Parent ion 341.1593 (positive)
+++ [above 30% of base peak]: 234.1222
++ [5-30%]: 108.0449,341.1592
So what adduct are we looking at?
[M+H]+
Formula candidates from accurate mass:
C18H23ClF2N2 (+0.7 ppm), C16H19F3N4O (+2.7 ppm), C18H20N4O3 (-4.5 ppm), C9H16F4N10 (+7.3 ppm); 49 CHNOPSFCl formulas within 10 ppm
Which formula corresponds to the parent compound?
C16H19F3N4O
Give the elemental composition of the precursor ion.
C16H20F3N4O+
Fragment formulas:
234.1222 C10H15F3N3+; 108.0449 C6H6NO+
What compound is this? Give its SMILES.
Cc1[nH]ccc1C(=O)N1CCCC(c2nc(C(F)(F)F)cn2C)C1
Name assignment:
1-(2-methyl-1H-pyrrole-3-carbonyl)-3-[1-methyl-4-(trifluoromethyl)-1H-imidazol-2-yl]piperidine
Instrument:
Bruker timsTOF Pro 2
Collision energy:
20 eV
CCS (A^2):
171.2
